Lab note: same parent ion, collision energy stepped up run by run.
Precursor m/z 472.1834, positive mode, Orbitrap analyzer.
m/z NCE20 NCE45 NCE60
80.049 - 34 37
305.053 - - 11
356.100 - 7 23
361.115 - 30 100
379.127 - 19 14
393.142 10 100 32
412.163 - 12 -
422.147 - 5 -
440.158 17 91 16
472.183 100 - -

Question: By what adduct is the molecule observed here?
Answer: [M+H]+
Question: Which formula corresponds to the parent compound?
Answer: C25H24F3N3O3
Question: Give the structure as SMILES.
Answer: COC(=O)C1=C(N)N(c2cccc(C(F)(F)F)c2)C2=C(C(=O)CC(C)(C)C2)C1c1cccnc1
